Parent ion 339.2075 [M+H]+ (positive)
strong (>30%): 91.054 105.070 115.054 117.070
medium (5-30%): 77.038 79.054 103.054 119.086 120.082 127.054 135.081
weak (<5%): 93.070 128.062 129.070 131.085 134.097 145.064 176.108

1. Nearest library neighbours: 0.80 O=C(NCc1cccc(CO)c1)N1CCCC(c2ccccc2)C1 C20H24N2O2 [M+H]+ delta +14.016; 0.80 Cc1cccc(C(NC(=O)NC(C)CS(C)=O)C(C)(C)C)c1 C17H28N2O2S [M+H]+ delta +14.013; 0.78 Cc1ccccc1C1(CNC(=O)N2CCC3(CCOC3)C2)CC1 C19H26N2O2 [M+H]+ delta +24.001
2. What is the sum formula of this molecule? C21H26N2O2
3. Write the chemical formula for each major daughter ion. 117.070 C9H9+, 115.054 C9H7+, 105.070 C8H9+, 91.054 C7H7+, 79.054 C6H7+
4. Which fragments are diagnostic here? 91.054 = benzyl/tropylium, 77.038 = phenyl
5. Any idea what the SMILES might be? CC(NCC1CC(=O)N(C)C1c1ccccc1)c1cccc(CO)c1
6. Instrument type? Bruker timsTOF Pro 2
7. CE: 60 eV
8. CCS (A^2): 179.9
